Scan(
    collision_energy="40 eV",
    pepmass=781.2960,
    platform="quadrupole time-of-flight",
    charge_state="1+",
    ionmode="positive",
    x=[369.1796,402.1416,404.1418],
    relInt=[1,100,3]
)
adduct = [2M+Na]+
formula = C21H21N3O4
